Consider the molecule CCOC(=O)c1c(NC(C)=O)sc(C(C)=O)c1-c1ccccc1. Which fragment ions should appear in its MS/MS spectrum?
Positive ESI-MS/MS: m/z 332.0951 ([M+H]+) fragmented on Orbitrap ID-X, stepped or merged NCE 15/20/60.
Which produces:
43.0179	14
174.0373	2
202.0321	100
244.0424	68
286.0532	86
290.0846	9
332.0948	24
